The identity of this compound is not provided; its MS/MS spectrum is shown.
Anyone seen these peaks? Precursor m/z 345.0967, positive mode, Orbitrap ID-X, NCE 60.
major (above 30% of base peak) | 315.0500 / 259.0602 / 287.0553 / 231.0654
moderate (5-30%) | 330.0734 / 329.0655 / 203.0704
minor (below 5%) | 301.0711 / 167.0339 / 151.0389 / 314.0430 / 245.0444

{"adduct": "[M+H]+", "neutral_mass": "344.0896", "precursor_ion": "C18H17O7+", "fragments": "330.0734 C17H14O7+; 329.0655 C17H13O7+; 315.0500 C16H11O7+; 301.0711 C16H13O6+; 287.0553 C15H11O6+", "neutral_losses": "CH3 (a methyl radical) to 330.0734", "formula": "C18H16O7", "rdbe": "11", "class": "Phenylpropanoids and polyketides / Flavonoids", "np_class": "Shikimates and Phenylpropanoids; Flavonoids", "groups": "phenol, methoxy, benzene ring", "smiles": "COc1cc(O)c2c(=O)c(OC)c(-c3ccc(OC)c(O)c3)oc2c1", "name": "Ayanin", "reported_from": "Melicope semecarpifolia, Kaempferia parviflora, Heliotropium chenopodiaceum, among others"}
